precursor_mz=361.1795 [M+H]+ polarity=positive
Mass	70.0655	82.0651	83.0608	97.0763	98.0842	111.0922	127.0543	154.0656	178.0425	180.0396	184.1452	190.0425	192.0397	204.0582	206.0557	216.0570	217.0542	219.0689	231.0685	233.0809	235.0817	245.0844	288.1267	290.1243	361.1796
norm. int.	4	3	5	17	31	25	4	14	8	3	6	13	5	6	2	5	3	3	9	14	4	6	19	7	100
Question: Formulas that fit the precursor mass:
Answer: C14H22F2N6O3 (+0.2 ppm), C19H25ClN4O (+1.5 ppm), C13H26F2N2O7 (+3.9 ppm), C16H31ClF2O2S (+5.8 ppm), C16H25FN2O6 (+7.1 ppm); 68 CHNOPSFCl formulas within 10 ppm
Question: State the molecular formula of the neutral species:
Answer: C19H25ClN4O
Question: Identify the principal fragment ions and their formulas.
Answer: 288.1267 C16H19ClN3+; 111.0922 C6H11N2+; 98.0842 C5H10N2+
Question: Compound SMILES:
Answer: Cc1c(Cl)c(CN2CCN(CC(=O)N(C)C)CC2)nc2ccccc12
Question: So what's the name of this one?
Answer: 2-{4-[(3-chloro-4-methylquinolin-2-yl)methyl]piperazin-1-yl}-N,N-dimethylacetamide
Question: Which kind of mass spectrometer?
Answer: Bruker timsTOF Pro 2
Question: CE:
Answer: stepped 20/40/60 eV
Question: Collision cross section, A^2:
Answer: 187.7
